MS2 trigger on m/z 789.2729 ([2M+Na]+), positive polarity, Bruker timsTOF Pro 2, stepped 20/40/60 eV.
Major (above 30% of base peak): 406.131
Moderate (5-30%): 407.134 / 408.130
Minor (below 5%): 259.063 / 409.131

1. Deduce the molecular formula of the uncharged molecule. C19H21N5O2S
2. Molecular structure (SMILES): CCCc1cc(=O)n2nc(NC(C)C(=O)N3Cc4ccccc4C3)sc2n1
